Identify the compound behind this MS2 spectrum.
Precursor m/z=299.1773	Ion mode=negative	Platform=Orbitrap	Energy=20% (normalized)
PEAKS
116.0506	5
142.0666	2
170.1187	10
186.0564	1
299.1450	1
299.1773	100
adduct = [M-H]-
precursor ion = C18H23N2O2-
formula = C18H24N2O2
rdbe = 8
smiles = O=C(O)C(Cc1c[nH]c2ccccc12)NCC1CCCCC1
name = N-(cyclohexylmethyl)tryptophan
